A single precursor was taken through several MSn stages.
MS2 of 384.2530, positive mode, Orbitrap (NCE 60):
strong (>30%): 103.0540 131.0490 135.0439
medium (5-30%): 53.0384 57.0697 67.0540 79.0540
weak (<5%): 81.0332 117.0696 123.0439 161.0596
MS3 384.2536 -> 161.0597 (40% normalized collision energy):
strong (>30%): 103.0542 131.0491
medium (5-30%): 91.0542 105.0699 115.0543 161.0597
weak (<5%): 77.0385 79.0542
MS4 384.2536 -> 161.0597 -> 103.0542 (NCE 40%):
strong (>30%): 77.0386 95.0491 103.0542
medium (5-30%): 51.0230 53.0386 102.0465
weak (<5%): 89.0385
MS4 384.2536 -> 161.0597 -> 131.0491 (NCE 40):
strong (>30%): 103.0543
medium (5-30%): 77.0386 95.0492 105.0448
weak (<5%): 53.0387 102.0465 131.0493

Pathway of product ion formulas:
C24H34NO3+ -(C14H25NO)-> C10H9O2+ -(C2H2O2)-> C8H7+
C24H34NO3+ -(C14H25NO)-> C10H9O2+ -(CH2O)-> C9H7O+
1. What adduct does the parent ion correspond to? [M+H]+
2. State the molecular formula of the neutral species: C24H33NO3
3. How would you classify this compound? Organoheterocyclic compounds / Benzodioxoles
4. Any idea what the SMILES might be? CC(C)CNC(=O)C=CC=CCCCCCCC=Cc1ccc2c(c1)OCO2
5. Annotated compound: guineensine
6. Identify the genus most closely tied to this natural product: Piper
